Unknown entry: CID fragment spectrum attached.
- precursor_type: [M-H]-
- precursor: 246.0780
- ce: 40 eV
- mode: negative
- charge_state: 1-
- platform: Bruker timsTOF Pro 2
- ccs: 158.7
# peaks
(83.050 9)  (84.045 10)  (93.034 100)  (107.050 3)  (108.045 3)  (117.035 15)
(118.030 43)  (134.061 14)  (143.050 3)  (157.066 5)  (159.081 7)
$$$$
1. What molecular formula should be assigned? C13H13NO4
2. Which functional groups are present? carboxylic acid, amide, benzene ring
3. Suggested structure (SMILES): O=C(O)C1(C(=O)NC2COc3ccccc32)CC1
